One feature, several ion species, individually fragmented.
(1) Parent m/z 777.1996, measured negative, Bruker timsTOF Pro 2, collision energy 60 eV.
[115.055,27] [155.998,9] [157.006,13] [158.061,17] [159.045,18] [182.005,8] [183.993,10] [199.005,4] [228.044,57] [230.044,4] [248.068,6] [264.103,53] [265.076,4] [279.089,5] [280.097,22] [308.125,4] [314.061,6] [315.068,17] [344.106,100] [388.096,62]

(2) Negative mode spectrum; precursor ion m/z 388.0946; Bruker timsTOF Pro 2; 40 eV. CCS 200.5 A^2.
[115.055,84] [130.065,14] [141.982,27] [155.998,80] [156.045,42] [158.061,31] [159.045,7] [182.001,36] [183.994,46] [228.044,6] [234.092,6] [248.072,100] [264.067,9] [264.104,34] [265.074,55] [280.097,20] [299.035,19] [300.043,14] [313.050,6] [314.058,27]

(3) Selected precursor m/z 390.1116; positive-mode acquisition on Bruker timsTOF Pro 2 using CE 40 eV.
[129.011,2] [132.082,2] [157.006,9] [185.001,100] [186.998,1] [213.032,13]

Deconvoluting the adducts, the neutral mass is 389.1034 from 777.1996 as [2M-H]-; 389.1019 from 388.0946 as [M-H]-; 389.1043 from 390.1116 as [M+H]+.
State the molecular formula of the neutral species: C20H20ClNO5
Interpreted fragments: from the [M-H]- precursor, 183.994 C8H5ClO3-; 182.001 C8H5ClNO2-; 156.045 C10H6NO-; 155.998 C7H5ClO2-; 115.055 C9H7-
Structural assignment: CCOc1c(Cl)cc(C(=O)NC2(C(=O)O)Cc3ccccc3C2)cc1OC
Which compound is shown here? 2-(3-chloro-4-ethoxy-5-methoxybenzamido)-2,3-dihydro-1H-indene-2-carboxylic acid
